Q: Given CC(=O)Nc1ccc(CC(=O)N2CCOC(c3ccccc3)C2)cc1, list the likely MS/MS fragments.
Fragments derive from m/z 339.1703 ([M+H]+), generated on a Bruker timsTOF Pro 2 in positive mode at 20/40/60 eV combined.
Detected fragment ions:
(77.0399 4)
(79.0551 2)
(91.0552 4)
(103.0550 2)
(105.0709 4)
(106.0662 100)
(117.0710 2)
(118.0663 3)
(119.0750 5)
(120.0815 5)
(128.0634 2)
(129.0708 4)
(146.0973 7)
(148.0764 27)
(164.1080 80)
(220.0975 9)
(321.1607 4)
(339.1708 52)
